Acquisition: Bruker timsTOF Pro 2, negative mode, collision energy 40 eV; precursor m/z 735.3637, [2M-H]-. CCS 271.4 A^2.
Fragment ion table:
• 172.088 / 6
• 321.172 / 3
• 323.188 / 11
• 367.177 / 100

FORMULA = C20H24N4O3
FRAGMENTS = 367.177 C20H23N4O3-, 323.188 C19H23N4O-, 172.088 C10H10N3-
SMILES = Cc1nc(C)n(-c2ccc(C(=O)N3C(C(=O)O)CC4CCCCC43)cc2)n1
